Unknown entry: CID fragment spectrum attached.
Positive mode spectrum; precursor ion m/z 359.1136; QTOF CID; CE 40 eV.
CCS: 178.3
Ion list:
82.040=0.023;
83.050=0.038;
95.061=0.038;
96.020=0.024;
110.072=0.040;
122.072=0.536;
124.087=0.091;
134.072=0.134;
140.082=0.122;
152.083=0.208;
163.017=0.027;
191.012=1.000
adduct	[M+H]+
formula	C15H14F4N4O2
smiles	O=C(NCC1CCOC1c1ncn[nH]1)c1cccc(C(F)(F)F)c1F
